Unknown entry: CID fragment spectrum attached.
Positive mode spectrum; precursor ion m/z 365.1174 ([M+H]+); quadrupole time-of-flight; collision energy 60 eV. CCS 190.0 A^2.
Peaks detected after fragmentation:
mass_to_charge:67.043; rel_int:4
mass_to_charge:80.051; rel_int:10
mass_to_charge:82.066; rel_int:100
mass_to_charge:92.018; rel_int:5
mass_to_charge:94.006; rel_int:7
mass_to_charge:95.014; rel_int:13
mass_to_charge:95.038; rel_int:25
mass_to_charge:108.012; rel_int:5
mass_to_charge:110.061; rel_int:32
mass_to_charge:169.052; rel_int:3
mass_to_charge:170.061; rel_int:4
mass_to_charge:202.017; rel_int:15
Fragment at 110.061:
C6H8NO+
Suggest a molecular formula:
C17H20N2O5S
SMILES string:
CN(C)S(=O)(=O)c1cc(C(=O)Nc2ccccc2OCC2CC2)co1
Proper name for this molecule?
N-[2-(cyclopropylmethoxy)phenyl]-5-(dimethylsulfamoyl)furan-3-carboxamide
